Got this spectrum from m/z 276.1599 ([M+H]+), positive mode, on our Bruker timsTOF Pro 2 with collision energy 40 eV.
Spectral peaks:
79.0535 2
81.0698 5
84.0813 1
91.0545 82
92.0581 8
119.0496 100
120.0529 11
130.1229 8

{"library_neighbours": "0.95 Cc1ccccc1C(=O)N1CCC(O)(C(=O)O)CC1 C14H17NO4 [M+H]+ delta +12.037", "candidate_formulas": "C16H21NO3 (+1.7 ppm), C14H23F2NS (+2.5 ppm), C10H22N5O2P (+5.5 ppm); 9 CHNOPSFCl formulas within 10 ppm", "formula": "C16H21NO3", "fragments": "130.1229 C7H16NO+; 119.0496 C8H7O+; 91.0545 C7H7+; 81.0698 C6H9+", "diagnostic_ions": "91.0545 = benzyl/tropylium", "smiles": "CN(CC1CCCOC1)C(=O)C1COc2ccccc21", "name": "N-methyl-N-[(oxan-3-yl)methyl]-2,3-dihydro-1-benzofuran-3-carboxamide"}
